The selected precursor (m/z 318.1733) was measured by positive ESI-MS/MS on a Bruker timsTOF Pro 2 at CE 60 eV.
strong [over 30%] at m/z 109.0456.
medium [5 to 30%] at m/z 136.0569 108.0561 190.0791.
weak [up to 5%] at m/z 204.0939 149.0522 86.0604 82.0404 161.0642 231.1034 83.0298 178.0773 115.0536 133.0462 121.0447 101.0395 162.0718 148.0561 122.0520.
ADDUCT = [M+H]+
NEUTRAL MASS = 317.1652
PRECURSOR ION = C16H21FN5O+
FRAGMENTS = 204.0939 C11H11FN3+, 190.0791 C10H9FN3+, 109.0456 C7H6F+, 108.0561 C5H6N3+, 86.0604 C4H8NO+
DIAGNOSTIC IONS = 109.0456 = fluorobenzyl
FORMULA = C16H20FN5O
RDBE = 9
GROUPS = urea; benzene ring; aryl fluoride
SMILES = CCN(C)C(=O)N1CCn2c(Cc3ccccc3F)nnc2C1
NAME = N-ethyl-3-[(2-fluorophenyl)methyl]-N-methyl-5H,6H,7H,8H-[1,2,4]triazolo[4,3-a]pyrazine-7-carboxamide
